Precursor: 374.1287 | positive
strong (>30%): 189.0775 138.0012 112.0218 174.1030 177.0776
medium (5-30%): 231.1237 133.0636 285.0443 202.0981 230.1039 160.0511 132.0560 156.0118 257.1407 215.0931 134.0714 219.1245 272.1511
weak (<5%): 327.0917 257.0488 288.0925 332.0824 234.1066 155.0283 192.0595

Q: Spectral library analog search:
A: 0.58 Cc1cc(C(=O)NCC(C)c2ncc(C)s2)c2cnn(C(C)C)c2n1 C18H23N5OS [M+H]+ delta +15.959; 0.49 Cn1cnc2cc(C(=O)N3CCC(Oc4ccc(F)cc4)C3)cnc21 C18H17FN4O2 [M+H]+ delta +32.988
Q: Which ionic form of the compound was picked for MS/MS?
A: [M+H]+
Q: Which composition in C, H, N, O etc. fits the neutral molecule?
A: C17H19N5O3S
Q: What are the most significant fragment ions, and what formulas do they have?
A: 231.1237 C12H15N4O+; 202.0981 C11H12N3O+; 189.0775 C9H9N4O+; 177.0776 C8H9N4O+; 174.1030 C10H12N3+; 160.0511 C8H6N3O+; 138.0012 C6H4NOS+; 112.0218 C5H6NS+
Q: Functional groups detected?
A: carboxylic acid, amide, pyridine, pyrazole, thiazole
Q: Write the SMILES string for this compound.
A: c12cnn(C(C)C)c1nc(C)cc2C(=O)NCCc1nc(C(=O)O)cs1
Q: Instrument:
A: Bruker timsTOF Pro 2
Q: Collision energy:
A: 40 eV
Q: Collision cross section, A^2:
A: 189.3
